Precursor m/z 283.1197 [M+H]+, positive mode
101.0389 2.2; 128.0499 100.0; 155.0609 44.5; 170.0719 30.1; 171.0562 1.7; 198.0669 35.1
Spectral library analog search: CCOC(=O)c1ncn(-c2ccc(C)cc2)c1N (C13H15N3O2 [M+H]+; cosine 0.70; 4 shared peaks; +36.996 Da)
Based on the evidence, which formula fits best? C15H14N4O2
Major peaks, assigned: 198.0669 C11H8N3O+, 170.0719 C10H8N3+, 128.0499 C9H6N+
Propose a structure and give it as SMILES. CC(=O)NC(C)c1nc(-c2ccc3ccccc3n2)no1
Give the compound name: N-[(1S)-1-[3-(quinolin-2-yl)-1,2,4-oxadiazol-5-yl]ethyl]acetamide
Instrument: Bruker timsTOF Pro 2
Collision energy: 40 eV
Collision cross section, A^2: 166.2
